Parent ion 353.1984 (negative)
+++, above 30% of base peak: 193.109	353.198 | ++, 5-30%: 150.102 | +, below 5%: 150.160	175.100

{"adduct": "[M-H]-", "candidate_formulas": "C20H26N4O2 (+0.3 ppm), C15H26F4N4O (+4.0 ppm), C18H25F3N4 (+7.2 ppm), C16H32ClFN2O3 (-8.1 ppm); 37 CHNOPSFCl formulas within 10 ppm", "formula": "C20H26N4O2", "fragments": "193.109 C9H13N4O-, 175.100 C9H11N4-, 150.102 C8H12N3-", "smiles": "Cc1ccccc1C(C)CC(=O)N1CCC(c2nc(C(N)=O)c[nH]2)CC1", "instrument": "Bruker timsTOF Pro 2", "collision_energy": "20/40/60 eV combined", "ccs": "202.8"}
